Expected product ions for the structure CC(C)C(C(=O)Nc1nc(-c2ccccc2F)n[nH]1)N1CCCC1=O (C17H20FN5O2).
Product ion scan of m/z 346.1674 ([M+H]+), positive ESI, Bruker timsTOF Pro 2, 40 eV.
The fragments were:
'86.0605' '10' C4H8NO+; '98.0605' '6' C5H8NO+; '140.1076' '100' C8H14NO+; '179.0733' '4' C8H8FN4+; '300.1626' '2' C16H19FN5+
CCS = 182.4
